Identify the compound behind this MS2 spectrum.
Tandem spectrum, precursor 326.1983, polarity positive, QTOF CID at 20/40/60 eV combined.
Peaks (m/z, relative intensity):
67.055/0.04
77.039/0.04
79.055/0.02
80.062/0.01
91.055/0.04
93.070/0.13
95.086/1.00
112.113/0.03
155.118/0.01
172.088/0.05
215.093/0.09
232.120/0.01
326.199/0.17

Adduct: [M+H]+
Anyone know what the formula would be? C18H23N5O
Moieties: urea; benzene ring
Any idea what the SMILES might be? CC(NC(=O)NC(C1CC1)C1CC1)c1cccc(-n2cncn2)c1
